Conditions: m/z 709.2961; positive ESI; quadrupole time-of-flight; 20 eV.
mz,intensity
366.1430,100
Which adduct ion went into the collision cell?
[2M+Na]+
Best-fit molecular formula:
C18H21N3O4
Can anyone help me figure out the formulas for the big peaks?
366.1430 C18H21N3NaO4+
